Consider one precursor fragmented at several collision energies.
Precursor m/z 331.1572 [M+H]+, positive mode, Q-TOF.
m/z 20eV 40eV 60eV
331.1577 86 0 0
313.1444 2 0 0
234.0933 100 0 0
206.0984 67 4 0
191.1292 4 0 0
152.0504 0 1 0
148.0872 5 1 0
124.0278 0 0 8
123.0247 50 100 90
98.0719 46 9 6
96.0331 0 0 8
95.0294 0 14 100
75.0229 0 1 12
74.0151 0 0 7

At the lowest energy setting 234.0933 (C13H13FNO2+) is the base peak; at the highest, 95.0294 (C6H4F+) is.
FRAGMENTS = 234.0933 C13H13FNO2+; 206.0984 C12H13FNO+; 123.0247 C7H4FO+; 98.0719 C4H8N3+; 95.0294 C6H4F+; 75.0229 C6H3+
FORMULA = C17H19FN4O2
SMILES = Cn1ccc(NC(=O)C2CCN(C(=O)c3ccc(F)cc3)CC2)n1
